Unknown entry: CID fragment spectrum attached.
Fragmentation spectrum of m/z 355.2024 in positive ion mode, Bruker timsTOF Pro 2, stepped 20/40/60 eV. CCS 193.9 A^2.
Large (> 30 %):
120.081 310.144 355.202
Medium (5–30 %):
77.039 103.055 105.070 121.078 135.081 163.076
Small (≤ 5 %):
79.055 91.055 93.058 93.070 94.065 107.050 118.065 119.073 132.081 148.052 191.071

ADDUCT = [M+H]+
FRAGMENTS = 310.144 C19H20NO3+, 163.076 C10H11O2+, 135.081 C9H11O+, 120.081 C8H10N+, 105.070 C8H9+, 103.055 C8H7+, 91.055 C7H7+, 77.039 C6H5+
NEUTRAL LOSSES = C2H7N (dimethylamine or ethylamine) to 310.144
FORMULA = C21H26N2O3
SMILES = COc1ccc2c(c1)CC(C(=O)Nc1ccc(CCN(C)C)cc1)CO2
